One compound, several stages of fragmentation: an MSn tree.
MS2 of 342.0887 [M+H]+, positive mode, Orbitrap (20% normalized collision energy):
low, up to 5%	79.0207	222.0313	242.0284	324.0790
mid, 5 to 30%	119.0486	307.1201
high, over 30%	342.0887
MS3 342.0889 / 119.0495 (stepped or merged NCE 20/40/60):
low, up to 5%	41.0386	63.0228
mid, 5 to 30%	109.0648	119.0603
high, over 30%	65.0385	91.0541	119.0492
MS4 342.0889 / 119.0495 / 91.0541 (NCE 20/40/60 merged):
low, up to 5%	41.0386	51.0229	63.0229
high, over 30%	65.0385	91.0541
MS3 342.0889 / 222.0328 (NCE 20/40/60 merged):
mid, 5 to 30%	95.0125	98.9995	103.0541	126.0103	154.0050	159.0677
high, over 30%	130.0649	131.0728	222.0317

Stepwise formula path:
C19H17ClNO3+, minus C11H10ClNO2 gives C8H7O+, minus CO gives C7H7+
Predicted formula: C19H16ClNO3
Putative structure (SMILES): Cc1cccc(C(=O)Nc2ccc(-c3ccc(CO)o3)c(Cl)c2)c1
